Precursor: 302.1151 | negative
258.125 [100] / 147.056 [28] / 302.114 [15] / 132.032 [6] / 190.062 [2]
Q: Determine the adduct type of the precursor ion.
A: [M-H]-
Q: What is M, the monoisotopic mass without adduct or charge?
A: 303.1219
Q: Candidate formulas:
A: C7H19ClFN7O3 (+0.6 ppm), C15H17N3O4 (+1.6 ppm), C18H16F3N (-3.7 ppm), C14H22ClNO4 (-4.5 ppm); 37 CHNOPSFCl formulas within 10 ppm
Q: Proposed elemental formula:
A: C15H17N3O4
Q: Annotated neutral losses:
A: CO2 (carbon dioxide) to 258.125
Q: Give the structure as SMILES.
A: Cn1c(=O)[nH]c2ccc(C(=O)N3CCCC3CC(=O)O)cc21
Q: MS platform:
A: Bruker timsTOF Pro 2
Q: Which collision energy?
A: 20/40/60 eV combined
Q: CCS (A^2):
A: 181.8
